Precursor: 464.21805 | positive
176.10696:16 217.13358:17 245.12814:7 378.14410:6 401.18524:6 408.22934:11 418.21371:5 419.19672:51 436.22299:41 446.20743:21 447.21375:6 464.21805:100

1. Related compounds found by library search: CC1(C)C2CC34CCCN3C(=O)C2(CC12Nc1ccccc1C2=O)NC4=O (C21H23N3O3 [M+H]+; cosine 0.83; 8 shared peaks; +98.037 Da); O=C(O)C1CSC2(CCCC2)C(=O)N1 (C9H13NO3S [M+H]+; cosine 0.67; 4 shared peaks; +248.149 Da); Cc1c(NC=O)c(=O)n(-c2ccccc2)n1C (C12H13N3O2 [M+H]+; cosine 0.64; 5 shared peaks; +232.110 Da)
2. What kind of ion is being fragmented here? [M+H]+
3. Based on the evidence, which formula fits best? C26H29N3O5
4. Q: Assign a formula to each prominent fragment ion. 446.20743 C26H28N3O4+, 436.22299 C25H30N3O4+, 419.19672 C25H27N2O4+
5. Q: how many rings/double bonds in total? 14
6. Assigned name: (-)-Notoamide U
7. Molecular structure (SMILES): CC1(C)C=Cc2c(ccc3c2[N+]([O-])=C2C3(O)CC34NC(=O)C5(CCCN5C3=O)CC4C2(C)C)O1
8. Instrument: Orbitrap ID-X
9. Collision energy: 20% (normalized)
